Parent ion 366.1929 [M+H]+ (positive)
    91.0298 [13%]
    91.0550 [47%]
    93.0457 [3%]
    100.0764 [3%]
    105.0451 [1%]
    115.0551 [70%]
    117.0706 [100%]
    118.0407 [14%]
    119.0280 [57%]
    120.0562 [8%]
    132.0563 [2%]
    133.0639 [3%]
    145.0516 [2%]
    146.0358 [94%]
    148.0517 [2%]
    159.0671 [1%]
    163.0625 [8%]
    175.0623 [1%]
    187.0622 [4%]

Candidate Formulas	C20H23N5O2 (+1.2 ppm), C15H26F3N5S (-1.3 ppm), C15H23F4N5O (+4.8 ppm); 42 CHNOPSFCl formulas within 10 ppm
Formula	C20H23N5O2
Fragments	146.0358 C7H4N3O+, 117.0706 C9H9+, 115.0551 C9H7+
Groups	amide; tertiary amine; benzene ring; pyridine; morpholine
Smiles	O=C(NC(Cc1ccccc1)CN1CCOCC1)c1ccc2nncn2c1
Instrument	Bruker timsTOF Pro 2
Collision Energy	60 eV
Ccs	194.5
